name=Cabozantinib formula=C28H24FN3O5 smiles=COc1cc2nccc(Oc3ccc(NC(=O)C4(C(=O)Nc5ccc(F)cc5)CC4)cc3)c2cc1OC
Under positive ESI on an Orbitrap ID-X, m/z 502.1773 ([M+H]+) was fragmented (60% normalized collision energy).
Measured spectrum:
+++ [over 30%] | 323.103 [C18H15N2O4+] 307.071 [C17H11N2O4+]
++ [5 to 30%] | 308.079 [C17H12N2O4+] 307.108 297.123 [C17H17N2O3+] 281.093 279.076 [C16H11N2O3+] 190.050 [C10H8NO3+] 189.078 [C11H11NO2+] 187.063 [C11H9NO2+]
+ [up to 5%] | 391.129 [C22H19N2O5+] 375.097 [C21H15N2O5+] 347.140 [C21H19N2O3+] 320.079 291.077 [C17H11N2O3+] 282.100 [C16H14N2O3+] 278.069 [C16H10N2O3+] 263.081 [C16H11N2O2+] 253.097 [C15H13N2O2+] 189.042 [C10H7NO3+]
